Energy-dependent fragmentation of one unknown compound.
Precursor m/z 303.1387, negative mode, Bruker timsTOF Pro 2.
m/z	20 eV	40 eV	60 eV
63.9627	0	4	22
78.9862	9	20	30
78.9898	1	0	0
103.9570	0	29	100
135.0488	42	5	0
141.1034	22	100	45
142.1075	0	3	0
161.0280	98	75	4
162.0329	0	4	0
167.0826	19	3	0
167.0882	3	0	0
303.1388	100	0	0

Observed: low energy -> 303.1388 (C13H23N2O4S-) base peak; high energy -> 103.9570 (C2O3S-) base peak.
ADDUCT	[M-H]-
FRAGMENTS	167.0826 C8H11N2O2-; 161.0280 C6H9O3S-; 141.1034 C7H13N2O-; 135.0488 C5H11O2S-; 103.9570 C2O3S-; 78.9862 CH3O2S-; 63.9627 O2S-
FORMULA	C13H24N2O4S
SMILES	CC(C)CS(=O)(=O)CC(=O)N1CC(C(N)=O)CCC1C
